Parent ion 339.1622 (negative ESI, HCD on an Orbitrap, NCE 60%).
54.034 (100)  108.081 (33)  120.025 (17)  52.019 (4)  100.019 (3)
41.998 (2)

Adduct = [M-H]-
Neutral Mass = 340.1699
Candidate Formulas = C12H29N4O3PS (-0.9 ppm), C19H21FN4O (-1.4 ppm), C11H23ClF2N8 (-2.2 ppm); 22 CHNOPSFCl formulas within 5 ppm
Formula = C19H21FN4O
Smiles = c1(F)ccc(-c2cc(C(=O)NCC#CCN3CCCC3)n(C)n2)cc1
